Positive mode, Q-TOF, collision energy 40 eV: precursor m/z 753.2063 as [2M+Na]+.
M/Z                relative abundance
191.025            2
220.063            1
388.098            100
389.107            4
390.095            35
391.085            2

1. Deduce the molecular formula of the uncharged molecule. C16H20ClN5OS
2. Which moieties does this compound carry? urea; pyridine; piperazine; thiazole; aryl chloride
3. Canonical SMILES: Cc1nc(CNC(=O)N2CCN(c3ccc(Cl)cn3)CC2)sc1C
